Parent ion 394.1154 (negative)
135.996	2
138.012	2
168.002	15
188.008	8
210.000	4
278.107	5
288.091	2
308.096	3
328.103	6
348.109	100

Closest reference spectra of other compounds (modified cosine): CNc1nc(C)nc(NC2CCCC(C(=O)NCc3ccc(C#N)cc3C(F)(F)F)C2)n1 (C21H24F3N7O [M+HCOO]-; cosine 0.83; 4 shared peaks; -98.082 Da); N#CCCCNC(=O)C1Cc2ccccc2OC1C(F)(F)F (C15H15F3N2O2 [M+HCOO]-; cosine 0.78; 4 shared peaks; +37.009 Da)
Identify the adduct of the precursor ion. [M+HCOO]-
Top-ranked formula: C15H19ClF3N3O
Predicted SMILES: CN1CCC(NC(=O)NC(c2ccc(Cl)cc2)C(F)(F)F)CC1
Instrument: Bruker timsTOF Pro 2
Energy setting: stepped 20/40/60 eV
Collision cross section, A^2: 189.8
